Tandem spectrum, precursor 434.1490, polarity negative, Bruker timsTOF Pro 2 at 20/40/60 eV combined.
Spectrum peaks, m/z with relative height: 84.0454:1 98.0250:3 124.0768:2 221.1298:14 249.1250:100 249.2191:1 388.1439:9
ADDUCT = [M+HCOO]-
FORMULA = C20H24ClN3O3
SMILES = O=C(NC1CCN(C(=O)C2CC2)CC1)C1CC(=O)N(c2cccc(Cl)c2)C1
